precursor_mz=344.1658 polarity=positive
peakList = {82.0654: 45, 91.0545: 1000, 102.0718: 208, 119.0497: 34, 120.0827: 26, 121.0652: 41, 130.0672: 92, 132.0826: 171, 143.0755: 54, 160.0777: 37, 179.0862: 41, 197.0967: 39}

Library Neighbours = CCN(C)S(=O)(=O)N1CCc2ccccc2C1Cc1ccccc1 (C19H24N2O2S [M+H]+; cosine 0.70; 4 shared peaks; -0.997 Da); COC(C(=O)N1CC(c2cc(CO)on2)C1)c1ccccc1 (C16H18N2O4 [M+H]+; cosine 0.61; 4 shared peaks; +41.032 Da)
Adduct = [M+H]+
Formula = C20H22FNO3
Fragments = 197.0967 C14H13O+, 143.0755 C7H10FNO+, 132.0826 C6H11FNO+, 130.0672 C6H9FNO+, 121.0652 C8H9O+, 102.0718 C5H9FN+, 91.0545 C7H7+, 82.0654 C5H8N+
Smiles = FC1CC(CO)N(C(=O)COc2ccccc2Cc2ccccc2)C1
Name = 2-(2-benzylphenoxy)-1-[(2S,4S)-4-fluoro-2-(hydroxymethyl)pyrrolidin-1-yl]ethan-1-one
Instrument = Bruker timsTOF Pro 2
Collision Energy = 40 eV
Ccs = 176.3
